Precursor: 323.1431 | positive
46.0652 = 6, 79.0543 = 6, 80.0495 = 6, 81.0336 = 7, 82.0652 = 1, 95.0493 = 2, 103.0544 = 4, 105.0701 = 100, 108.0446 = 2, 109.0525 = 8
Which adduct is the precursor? [M+H]+
Monoisotopic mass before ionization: 322.1351
Molecular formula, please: C16H22N2O3S
Report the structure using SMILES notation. CN(C)C(CNS(=O)(=O)CCc1ccccc1)c1ccco1
Which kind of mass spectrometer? Orbitrap ID-X
Collision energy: 60% (normalized)
